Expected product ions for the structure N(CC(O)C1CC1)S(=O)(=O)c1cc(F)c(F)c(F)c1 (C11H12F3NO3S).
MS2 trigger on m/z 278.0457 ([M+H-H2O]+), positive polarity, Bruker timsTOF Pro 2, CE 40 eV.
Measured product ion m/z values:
strong (>30%): 159.017 131.011
medium (5-30%): 194.973 129.015 81.014
weak (<5%): 150.983 147.006
CCS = 151.9
